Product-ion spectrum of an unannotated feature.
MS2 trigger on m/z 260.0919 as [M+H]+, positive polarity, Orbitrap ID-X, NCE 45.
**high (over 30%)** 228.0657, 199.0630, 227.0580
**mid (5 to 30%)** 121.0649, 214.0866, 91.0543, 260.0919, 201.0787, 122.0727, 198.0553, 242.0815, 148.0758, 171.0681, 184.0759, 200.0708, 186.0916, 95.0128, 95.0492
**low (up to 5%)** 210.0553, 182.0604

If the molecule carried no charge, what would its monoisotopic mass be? 259.0845. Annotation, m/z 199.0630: C12H9NO2+. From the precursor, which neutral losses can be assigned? CH4O (methanol) to 228.0657; CH2O2 (formic acid (or H2O + CO)) to 214.0866. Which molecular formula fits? C14H13NO4. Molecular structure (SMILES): COc1ccc(C)cc1-n1cc(C(=O)O)ccc1=O.
